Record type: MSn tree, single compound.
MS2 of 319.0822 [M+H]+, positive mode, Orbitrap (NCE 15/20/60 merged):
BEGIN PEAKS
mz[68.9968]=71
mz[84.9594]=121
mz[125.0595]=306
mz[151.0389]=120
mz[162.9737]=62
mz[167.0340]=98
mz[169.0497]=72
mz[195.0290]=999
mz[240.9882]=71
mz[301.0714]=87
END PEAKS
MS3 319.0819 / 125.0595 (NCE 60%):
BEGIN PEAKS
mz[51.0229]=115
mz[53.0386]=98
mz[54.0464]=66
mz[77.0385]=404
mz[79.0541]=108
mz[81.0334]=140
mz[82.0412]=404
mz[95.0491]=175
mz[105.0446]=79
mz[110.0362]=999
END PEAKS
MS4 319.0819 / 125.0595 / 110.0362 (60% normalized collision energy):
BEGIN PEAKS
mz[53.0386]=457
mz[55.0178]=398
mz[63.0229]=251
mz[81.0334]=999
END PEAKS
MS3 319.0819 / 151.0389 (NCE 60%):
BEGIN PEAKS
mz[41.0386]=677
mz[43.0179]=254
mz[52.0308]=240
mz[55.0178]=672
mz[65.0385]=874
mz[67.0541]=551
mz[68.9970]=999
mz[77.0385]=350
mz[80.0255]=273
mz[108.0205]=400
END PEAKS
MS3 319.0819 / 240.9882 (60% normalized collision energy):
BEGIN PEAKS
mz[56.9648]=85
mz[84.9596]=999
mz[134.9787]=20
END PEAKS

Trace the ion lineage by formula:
C16H15O7+, minus C9H6O5 gives C7H9O2+, minus CH3 gives C6H6O2+
C16H15O7+, minus C8H8O4 gives C8H7O3+
Suggest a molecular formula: C16H14O7. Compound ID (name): methyl 2-(2,6-dihydroxy-4-methylbenzoyl)-3,5-dihydroxybenzoate. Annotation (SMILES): COC(=O)c1cc(O)cc(O)c1C(=O)c1c(O)cc(C)cc1O. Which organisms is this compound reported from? Aspergillus wentii.
